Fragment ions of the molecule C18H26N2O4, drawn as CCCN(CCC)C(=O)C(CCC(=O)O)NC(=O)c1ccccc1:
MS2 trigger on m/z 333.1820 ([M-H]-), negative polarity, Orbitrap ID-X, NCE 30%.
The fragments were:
- +++ (over 30%): 120.045 [C7H6NO-]; 121.029; 160.040 [C9H6NO2-]; 188.071 [C11H10NO2-]; 261.160 [C15H21N2O2-]
- ++ (5 to 30%): 71.013 [C3H3O2-]; 160.076 [C10H10NO-]; 168.139 [C10H18NO-]; 170.060 [C11H8NO-]; 232.061 [C12H10NO4-]; 289.191 [C17H25N2O2-]; 333.181 [C18H25N2O4-]
- + (up to 5%): 41.998 [CNO-]; 116.050 [C8H6N-]; 142.065 [C10H8N-]; 144.081 [C10H10N-]
